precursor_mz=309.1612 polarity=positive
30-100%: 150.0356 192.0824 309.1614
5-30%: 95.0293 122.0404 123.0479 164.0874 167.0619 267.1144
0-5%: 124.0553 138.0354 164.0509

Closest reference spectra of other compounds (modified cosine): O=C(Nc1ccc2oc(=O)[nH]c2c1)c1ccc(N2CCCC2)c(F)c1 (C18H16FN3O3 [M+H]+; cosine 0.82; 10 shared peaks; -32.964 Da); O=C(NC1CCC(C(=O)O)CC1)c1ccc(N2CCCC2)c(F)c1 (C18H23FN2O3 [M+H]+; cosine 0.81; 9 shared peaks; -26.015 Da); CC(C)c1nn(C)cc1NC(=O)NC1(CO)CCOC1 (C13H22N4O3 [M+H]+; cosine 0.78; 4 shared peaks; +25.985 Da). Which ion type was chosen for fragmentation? [M+H]+. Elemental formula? C16H21FN2O3. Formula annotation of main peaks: 267.1144 C13H16FN2O3+; 192.0824 C11H11FNO+; 167.0619 C8H8FN2O+; 164.0874 C10H11FN+; 150.0356 C8H5FNO+; 123.0479 C7H6FN+; 122.0404 C7H5FN+; 95.0293 C6H4F+. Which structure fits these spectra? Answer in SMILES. C(=O)(CC(C)NC(=O)c1ccc(N2CCCC2)c(F)c1)OC. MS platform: Bruker timsTOF Pro 2. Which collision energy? stepped 20/40/60 eV. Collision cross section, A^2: 181.7.
